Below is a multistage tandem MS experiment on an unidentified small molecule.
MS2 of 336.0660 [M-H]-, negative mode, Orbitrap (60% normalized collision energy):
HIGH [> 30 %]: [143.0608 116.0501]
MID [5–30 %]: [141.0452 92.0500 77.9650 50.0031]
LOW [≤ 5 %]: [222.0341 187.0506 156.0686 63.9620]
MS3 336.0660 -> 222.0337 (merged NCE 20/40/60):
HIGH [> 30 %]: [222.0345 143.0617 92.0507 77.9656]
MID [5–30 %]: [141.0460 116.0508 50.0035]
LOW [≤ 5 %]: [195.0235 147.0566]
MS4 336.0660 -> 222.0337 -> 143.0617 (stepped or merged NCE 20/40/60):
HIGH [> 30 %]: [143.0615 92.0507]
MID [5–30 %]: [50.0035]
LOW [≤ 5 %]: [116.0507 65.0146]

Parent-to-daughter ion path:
C14H14N3O5S- -(C5H6O3)-> C9H8N3O2S- -(HNO2S)-> C9H7N2-
formula	C14H15N3O5S
smiles	O=C(O)C1(NS(=O)(=O)c2cnn(-c3ccccc3)c2)CCOC1
